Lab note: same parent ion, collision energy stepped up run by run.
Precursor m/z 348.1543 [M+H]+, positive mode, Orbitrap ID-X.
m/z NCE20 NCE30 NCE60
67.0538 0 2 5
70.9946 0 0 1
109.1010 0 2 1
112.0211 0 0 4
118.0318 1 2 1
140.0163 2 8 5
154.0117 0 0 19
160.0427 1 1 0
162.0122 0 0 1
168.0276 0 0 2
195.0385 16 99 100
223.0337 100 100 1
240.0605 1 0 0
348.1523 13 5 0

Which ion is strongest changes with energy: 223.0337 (C10H8FN2OS+) at the low end, 195.0385 (C9H8FN2S+) at the high end.
formula: C18H22FN3OS
smiles: CN(CC(=O)NCCC1=CCCCC1)c1nc2c(F)cccc2s1
